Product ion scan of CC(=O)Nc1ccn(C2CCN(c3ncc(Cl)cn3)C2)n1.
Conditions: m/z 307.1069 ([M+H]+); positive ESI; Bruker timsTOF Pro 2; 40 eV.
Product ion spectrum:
78.034,8%  84.056,3%  105.045,4%  108.056,8%  112.991,11%  119.061,4%  140.002,13%  142.018,7%  153.022,5%  165.023,4%  167.025,18%  180.034,14%  182.049,100%
Ion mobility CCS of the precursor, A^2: 162.9
